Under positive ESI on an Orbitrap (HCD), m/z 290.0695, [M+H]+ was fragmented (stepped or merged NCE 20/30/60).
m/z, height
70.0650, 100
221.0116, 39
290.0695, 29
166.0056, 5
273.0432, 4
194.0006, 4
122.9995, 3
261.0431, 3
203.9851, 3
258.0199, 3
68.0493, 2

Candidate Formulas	C7H12ClN9S (-0.9 ppm), C14H12ClN3O2 (+1.5 ppm), C12H8FN5O3 (+3.8 ppm), C8H13F2NO8 (+4.5 ppm), C10H5F2N9 (-4.8 ppm); 21 CHNOPSFCl formulas within 5 ppm
Formula	C14H12ClN3O2
Fragments	273.0432 C14H10ClN2O2+, 221.0116 C10H6ClN2O2+, 70.0650 C4H8N+
Neutral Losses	H3N (ammonia) to 273.0432
Class	Organoheterocyclic compounds / Benzofurans
Smiles	O=c1nc(C2CCCN2)[nH]c2c1oc1ccc(Cl)cc12
